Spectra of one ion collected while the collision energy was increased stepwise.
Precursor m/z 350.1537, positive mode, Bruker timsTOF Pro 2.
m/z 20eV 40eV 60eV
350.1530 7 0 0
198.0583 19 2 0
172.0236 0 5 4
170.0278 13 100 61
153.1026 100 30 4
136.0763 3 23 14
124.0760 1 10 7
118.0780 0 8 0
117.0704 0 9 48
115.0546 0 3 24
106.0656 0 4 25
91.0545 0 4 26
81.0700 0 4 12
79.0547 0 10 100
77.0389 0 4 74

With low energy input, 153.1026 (C8H13N2O+) is the prominent product ion; with high energy input, 79.0547 (C6H7+) is.
ADDUCT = [M+H]+
FRAGMENTS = 198.0583 C9H12NO2S+; 170.0278 C7H8NO2S+; 153.1026 C8H13N2O+; 136.0763 C8H10NO+; 117.0704 C9H9+; 115.0546 C9H7+; 106.0656 C7H8N+; 91.0545 C7H7+
FORMULA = C17H23N3O3S
SMILES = CCC(NCc1noc2c1CCCC2)c1cccc(S(N)(=O)=O)c1
